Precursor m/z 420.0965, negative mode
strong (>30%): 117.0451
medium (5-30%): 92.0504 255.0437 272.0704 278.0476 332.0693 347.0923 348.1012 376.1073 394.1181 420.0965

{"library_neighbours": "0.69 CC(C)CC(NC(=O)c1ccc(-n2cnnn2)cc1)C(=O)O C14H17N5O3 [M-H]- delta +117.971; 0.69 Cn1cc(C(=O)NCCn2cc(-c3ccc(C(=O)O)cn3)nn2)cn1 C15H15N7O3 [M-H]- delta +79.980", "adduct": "[M-H]-", "formula": "C20H16ClN7O2", "precursor_ion": "C20H15ClN7O2-", "neutral_losses": "CO2 (carbon dioxide) to 376.1073", "rdbe": "16", "smiles": "CN(CC(=O)O)c1ncc(-c2nnnn2-c2ccccc2)c(-c2ccc(Cl)cc2)n1", "name": "[[4-(4-chlorophenyl)-5-(1-phenyl-1H-tetraazol-5-yl)-2-pyrimidinyl](methyl)amino]acetic acid", "instrument": "Orbitrap ID-X", "collision_energy": "20% (normalized)"}
